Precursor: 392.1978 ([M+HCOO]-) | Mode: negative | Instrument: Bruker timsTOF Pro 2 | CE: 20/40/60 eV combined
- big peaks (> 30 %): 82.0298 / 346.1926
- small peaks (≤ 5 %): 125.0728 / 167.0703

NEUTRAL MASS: 347.2009
CANDIDATE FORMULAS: C22H25N3O (-0.5 ppm), C12H23F2N9O (+0.7 ppm), C17H25F4N3 (+3.3 ppm), C19H26FN3O2 (-3.8 ppm); 26 CHNOPSFCl formulas within 10 ppm
FORMULA: C19H26FN3O2
FRAGMENTS: 346.1926 C19H25FN3O2-; 82.0298 C4H4NO-
SMILES: Cc1cc(CN(C)C(=O)NC(CC(C)(C)C)c2ccc(F)cc2)no1
